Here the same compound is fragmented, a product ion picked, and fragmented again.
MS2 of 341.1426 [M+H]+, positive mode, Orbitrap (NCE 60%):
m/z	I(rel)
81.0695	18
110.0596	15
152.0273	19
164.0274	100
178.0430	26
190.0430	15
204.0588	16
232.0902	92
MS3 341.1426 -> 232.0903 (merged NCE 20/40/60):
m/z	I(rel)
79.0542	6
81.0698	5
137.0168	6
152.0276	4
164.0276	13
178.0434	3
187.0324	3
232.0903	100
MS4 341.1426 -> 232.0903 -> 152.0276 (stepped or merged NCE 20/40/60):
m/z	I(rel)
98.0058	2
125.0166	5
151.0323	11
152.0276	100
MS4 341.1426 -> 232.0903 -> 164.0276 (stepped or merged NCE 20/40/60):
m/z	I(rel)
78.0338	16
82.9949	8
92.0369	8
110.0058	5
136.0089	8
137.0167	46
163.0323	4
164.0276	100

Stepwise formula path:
C18H21N4OS+ -(C6H7NO)-> C12H14N3S+ -(C6H8)-> C6H6N3S+
C18H21N4OS+ -(C6H7NO)-> C12H14N3S+ -(C5H8)-> C7H6N3S+
{"formula": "C18H20N4OS", "smiles": "n1ccc2sc(N3CCC(COc4ccncc4C)CC3)nc2c1"}
